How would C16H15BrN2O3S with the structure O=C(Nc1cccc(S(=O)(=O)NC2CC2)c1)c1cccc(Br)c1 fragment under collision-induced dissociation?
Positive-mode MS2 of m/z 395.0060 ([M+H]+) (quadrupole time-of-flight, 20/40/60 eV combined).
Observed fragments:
[69.0563,54]; [154.9463,376]; [154.9502,580] = C6H4Br+; [159.1101,54]; [182.9434,145] = C7H4BrO+; [182.9476,999]; [195.0689,480] = C13H9NO+; [255.9737,316] = C13H7BrN+; [256.0437,632]
